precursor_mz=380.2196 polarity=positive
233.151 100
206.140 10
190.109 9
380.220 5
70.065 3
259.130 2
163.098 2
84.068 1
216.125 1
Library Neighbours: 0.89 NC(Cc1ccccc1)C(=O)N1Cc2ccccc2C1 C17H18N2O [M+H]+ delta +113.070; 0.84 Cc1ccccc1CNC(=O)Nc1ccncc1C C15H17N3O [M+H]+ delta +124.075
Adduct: [M+H]+
Neutral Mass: 379.2121
Candidate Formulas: C22H28F3NO (+0.1 ppm), C20H25N7O (+0.7 ppm), C19H29F4NO2 (-2.9 ppm), C25H27F2N (+3.1 ppm), C19H29N3O5 (+4.2 ppm); 23 CHNOPSFCl formulas within 5 ppm
Formula: C20H25N7O
Smiles: CCc1ccc(NC(=O)N2CCN(c3cnn4c(CC)nnc4c3)CC2)cc1
Name: 4-{3-ETHYL-[1,2,4]TRIAZOLO[4,3-B]PYRIDAZIN-7-YL}-N-(4-ETHYLPHENYL)PIPERAZINE-1-CARBOXAMIDE
Instrument: Orbitrap ID-X
Collision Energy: 45% (normalized)
